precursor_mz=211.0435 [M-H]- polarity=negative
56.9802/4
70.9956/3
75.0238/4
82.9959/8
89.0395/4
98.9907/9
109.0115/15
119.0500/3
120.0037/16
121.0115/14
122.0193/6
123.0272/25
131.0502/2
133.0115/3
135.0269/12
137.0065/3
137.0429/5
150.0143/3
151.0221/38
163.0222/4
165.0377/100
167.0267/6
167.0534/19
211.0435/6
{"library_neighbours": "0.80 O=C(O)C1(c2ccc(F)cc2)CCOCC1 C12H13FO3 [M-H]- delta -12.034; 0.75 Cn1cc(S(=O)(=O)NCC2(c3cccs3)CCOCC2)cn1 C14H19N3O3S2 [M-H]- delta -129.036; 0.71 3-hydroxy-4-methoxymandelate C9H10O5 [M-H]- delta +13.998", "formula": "C10H12O3S", "fragments": "167.0534 C9H11OS-; 165.0377 C9H9OS-; 151.0221 C8H7OS-; 135.0269 C8H7S-; 123.0272 C7H7S-; 121.0115 C7H5S-; 120.0037 C7H4S-; 109.0115 C6H5S-", "smiles": "O=C(O)C1(c2cccs2)CCOCC1", "instrument": "Orbitrap ID-X, MSn scans merged into one pseudo-MS2", "collision_energy": "merged NCE 15/20/40/60"}
